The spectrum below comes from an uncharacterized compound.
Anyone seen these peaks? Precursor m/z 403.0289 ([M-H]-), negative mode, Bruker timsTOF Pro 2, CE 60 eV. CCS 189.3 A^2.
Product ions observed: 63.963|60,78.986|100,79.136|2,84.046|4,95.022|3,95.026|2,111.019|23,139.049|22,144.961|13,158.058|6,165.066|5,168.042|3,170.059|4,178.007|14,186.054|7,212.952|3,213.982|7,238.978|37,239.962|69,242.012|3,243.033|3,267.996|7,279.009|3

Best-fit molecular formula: C16H18Cl2N2O4S
SMILES: c1cc(Cl)c(Cl)cc1C(=O)N1CCCC1C(=O)NC1CCS(=O)(=O)C1
